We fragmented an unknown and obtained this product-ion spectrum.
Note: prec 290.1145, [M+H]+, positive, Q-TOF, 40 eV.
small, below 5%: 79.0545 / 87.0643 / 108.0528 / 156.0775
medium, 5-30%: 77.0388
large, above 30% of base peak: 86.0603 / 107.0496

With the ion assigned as [M+H]+, the free molecule has mass 290.1145 - 1.0073 = 289.1072.
With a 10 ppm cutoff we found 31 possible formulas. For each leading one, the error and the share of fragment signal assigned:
C11H16FN3O5 -0.6 ppm, 99%
C14H15N3O4 +3.3 ppm, 99%
C9H16ClN7O2 +6.3 ppm, 99%
C8H16N7O3P +6.9 ppm, 99%
Rather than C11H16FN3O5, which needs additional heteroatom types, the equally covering C14H15N3O4 is selected (+3.3 ppm, RDBE 9).
Formulas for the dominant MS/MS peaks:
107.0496 C7H7O+, loss of C7H9N3O3
86.0603 C4H8NO+, loss of C10H8N2O3
79.0545 C6H7+, loss of C8H9N3O4
77.0388 C6H5+, loss of C8H11N3O4; phenyl
Fragment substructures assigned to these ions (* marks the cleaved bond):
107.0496 *Cc1cccc(O)c1
86.0603 *C1COCCN1*
79.0545 *c1cccc(*)c1
77.0388 *c1cccc(*)c1
In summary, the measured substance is O=C(Cc1cccc(O)c1)N1CCOCC1c1ncon1, of composition C14H15N3O4.
